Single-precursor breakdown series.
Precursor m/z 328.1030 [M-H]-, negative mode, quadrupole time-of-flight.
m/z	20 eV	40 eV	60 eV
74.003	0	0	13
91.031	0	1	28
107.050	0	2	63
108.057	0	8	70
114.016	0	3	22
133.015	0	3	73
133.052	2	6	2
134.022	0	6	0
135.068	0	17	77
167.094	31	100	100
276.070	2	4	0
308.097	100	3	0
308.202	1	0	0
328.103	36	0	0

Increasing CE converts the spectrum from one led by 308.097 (C13H12F2N5O2-) to one led by 167.094 (C7H11N4O-).
Formula: C13H14F3N5O2
Smiles: COC1CN(C(=O)c2c[nH]c(C(F)(F)F)c2)CC1c1c[nH]nn1
